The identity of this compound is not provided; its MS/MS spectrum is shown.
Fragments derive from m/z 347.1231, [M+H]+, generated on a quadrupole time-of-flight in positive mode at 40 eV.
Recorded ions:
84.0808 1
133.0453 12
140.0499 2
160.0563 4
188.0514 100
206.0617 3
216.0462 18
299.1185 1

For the [M+H]+ case the neutral comes to 347.1231 - 1.0073 = 346.1158 Da.
Elemental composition C18H19FN2O2S (+2.0 ppm, RDBE 10), picked from 91 formulas within 10 ppm.
Working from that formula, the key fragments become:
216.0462 C12H7FNO2+, loss of C6H13NS
188.0514 C11H7FNO+, loss of C7H13NOS
160.0563 C10H7FN+, loss of C8H13NO2S
These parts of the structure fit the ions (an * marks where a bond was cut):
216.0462 *C(=O)c1ccc(Oc2cccc(F)c2)cn1
188.0514 *c1ccc(Oc2cccc(F)c2)cn1
Confirmed: CSC1CCN(C(=O)c2ccc(Oc3cccc(F)c3)cn2)CC1 (C18H19FN2O2S).
